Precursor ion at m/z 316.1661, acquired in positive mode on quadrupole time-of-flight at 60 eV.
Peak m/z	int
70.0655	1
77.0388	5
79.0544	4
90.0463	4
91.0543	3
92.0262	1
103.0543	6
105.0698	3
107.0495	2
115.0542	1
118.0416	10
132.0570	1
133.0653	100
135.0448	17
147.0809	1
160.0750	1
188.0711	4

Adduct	[M+H]+
Formula	C17H21N3O3
Smiles	COc1ccc(-c2cnc(CCC(=O)N3CCC(N)C3)o2)cc1
